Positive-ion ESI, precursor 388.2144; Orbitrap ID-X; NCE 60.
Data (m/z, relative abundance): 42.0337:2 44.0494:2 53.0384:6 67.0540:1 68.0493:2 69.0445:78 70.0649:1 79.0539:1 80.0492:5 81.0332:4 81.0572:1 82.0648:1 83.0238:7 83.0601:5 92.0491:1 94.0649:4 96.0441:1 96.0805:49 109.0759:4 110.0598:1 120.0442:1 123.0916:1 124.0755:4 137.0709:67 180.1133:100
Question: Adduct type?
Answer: [M+H]+
Question: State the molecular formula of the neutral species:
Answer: C20H26FN5O2
Question: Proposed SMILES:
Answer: Cc1noc(C2CCN(CC(=O)N3CCN(c4ccccc4F)CC3)CC2)n1
